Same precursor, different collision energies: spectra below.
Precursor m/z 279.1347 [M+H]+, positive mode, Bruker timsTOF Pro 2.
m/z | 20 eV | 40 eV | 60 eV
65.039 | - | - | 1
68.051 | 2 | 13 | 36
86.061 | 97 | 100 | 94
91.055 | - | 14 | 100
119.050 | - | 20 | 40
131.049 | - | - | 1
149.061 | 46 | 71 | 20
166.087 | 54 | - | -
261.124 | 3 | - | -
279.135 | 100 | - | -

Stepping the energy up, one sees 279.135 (C14H19N2O4+) lose its lead to 91.055 (C7H7+).
What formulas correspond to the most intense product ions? 166.087 C9H12NO2+, 149.061 C9H9O2+, 119.050 C8H7O+, 91.055 C7H7+, 86.061 C4H8NO+, 68.051 C4H6N+
What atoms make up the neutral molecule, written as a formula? C14H18N2O4
Structural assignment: O=C(NCCc1ccc2c(c1)OCO2)C1CC(O)CN1
